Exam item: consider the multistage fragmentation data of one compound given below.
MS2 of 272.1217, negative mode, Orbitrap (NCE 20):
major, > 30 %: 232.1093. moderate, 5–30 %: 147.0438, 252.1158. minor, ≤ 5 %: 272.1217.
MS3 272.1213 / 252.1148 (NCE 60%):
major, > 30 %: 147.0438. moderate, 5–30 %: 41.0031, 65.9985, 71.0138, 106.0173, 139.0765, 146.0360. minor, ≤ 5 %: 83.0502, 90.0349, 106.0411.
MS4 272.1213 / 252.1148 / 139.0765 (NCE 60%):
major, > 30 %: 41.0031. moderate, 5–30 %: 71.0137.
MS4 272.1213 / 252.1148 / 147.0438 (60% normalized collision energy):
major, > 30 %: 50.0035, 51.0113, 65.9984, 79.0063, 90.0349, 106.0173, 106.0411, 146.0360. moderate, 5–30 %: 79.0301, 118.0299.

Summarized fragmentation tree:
C12H16F2N3O2-, minus FH gives C12H15FN3O2-, minus C5H10FO gives C7H5N3O-
State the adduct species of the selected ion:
[M-H]-
What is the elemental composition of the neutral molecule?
C12H17F2N3O2
Proposed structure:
Cc1[nH]nc(C(F)F)c1NC(=O)CC1CCOCC1
